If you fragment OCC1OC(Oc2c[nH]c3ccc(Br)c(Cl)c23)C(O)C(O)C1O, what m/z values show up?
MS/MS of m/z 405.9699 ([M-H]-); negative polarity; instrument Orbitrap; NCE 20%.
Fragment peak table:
"MZ","Height"
"78.9182","125"
"242.9073","1000"
"243.9151","406"
"249.9491","222"
"255.9153","63"
"285.9256","903"
"297.9254","247"
"405.9677","293"
